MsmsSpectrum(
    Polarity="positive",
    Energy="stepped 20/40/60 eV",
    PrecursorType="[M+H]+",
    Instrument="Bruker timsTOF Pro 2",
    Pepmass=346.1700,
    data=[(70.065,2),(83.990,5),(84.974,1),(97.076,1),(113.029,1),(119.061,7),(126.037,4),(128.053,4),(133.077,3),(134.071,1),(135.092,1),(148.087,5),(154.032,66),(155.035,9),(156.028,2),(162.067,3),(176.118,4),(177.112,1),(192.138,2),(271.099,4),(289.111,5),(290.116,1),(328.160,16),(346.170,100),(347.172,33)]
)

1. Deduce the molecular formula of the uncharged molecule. C17H23N5OS
2. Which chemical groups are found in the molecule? amide; tertiary amine; aniline nitrogen; pyridine; piperazine; thiazole
3. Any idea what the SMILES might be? CC(C)c1nc(C(=O)Nc2ccc(N3CCN(C)CC3)cn2)cs1
